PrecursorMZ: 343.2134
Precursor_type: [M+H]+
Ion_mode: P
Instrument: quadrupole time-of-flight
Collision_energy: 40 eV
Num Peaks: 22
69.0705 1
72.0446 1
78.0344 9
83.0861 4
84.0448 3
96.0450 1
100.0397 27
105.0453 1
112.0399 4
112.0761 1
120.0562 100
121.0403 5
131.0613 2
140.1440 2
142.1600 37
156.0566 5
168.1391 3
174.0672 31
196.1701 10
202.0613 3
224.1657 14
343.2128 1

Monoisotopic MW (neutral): 342.2056. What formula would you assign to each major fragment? 174.0672 C9H8N3O+; 142.1600 C9H20N+; 120.0562 C6H6N3+. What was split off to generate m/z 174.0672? C10H19NO. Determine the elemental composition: C19H26N4O2. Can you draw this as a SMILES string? CC(C)CC1CCCN(C(=O)CCc2nc(-c3ccccn3)no2)C1.
